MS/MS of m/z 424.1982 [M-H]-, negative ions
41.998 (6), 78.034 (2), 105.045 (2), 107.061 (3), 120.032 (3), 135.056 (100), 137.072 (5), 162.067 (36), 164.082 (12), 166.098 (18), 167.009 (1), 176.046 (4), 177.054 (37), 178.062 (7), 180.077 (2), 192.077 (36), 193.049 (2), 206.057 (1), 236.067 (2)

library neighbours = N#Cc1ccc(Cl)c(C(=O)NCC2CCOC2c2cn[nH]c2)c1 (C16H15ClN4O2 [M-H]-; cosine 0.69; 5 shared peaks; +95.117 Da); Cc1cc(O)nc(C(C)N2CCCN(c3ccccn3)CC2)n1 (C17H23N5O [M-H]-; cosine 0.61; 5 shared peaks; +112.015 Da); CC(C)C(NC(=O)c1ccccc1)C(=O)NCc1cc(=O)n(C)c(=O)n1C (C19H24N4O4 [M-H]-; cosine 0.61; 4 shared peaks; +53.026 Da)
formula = C22H27N5O4
fragments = 192.077 C9H10N3O2-, 177.054 C8H7N3O2-, 162.067 C8H8N3O-
diagnostic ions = 41.998 = cyanate
smiles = C1CN(CCc2ccc(NC(=O)c3cc4c(=O)n(C)c(=O)n(C)c4n3C)cc2)CCO1
instrument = Orbitrap ID-X
collision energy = NCE 45
